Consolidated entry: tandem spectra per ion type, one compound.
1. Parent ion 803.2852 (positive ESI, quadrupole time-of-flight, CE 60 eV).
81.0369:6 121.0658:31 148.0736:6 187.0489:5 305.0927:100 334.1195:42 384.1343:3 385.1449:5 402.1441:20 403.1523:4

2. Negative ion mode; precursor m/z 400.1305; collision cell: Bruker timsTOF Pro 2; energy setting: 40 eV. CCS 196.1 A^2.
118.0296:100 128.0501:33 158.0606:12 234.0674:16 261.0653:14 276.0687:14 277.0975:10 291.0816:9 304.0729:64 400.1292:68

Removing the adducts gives 401.1390 from 803.2852 as [2M+H]+, 401.1378 from 400.1305 as [M-H]-.
formula	C23H19N3O4
fragments	from the [M-H]- precursor, 304.0729 C17H10N3O3-, 261.0653 C16H9N2O2-, 234.0674 C14H8N3O-, 128.0501 C9H6N-, 118.0296 C7H4NO-
smiles	COc1cccc(C2c3c(-c4ccccc4O)n[nH]c3C(=O)N2Cc2ccco2)c1
